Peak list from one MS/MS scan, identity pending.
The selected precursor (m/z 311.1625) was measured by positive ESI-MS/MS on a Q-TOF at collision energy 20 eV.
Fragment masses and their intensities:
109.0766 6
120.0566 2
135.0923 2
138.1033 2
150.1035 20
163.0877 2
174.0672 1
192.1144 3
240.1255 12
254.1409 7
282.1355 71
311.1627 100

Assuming [M+H]+, subtracting the adduct gives 311.1625 - 1.0073 = 310.1552 Da for the neutral.
Formula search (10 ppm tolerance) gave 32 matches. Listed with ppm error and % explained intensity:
C14H23N4O2P -2.1 ppm, 100%
C16H18N6O +3.3 ppm, 100%
C15H22N2O5 +7.6 ppm, 100%
Equal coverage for C16H18N6O and C15H22N2O5 in the MS/MS; the formula we report is C16H18N6O (+3.3 ppm, RDBE 11).
Interpretation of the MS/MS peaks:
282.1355 C15H16N5O+, loss of CH3N
254.1409 C14H16N5+, loss of C2H3NO
240.1255 C13H14N5+, loss of C3H5NO
150.1035 C8H12N3+, loss of C8H7N3O
109.0766 C6H9N2+, loss of C10H10N4O
Formula C16H18N6O - structure Cc1c(C2CNCC2c2nc(-c3ccncc3)no2)cnn1C.
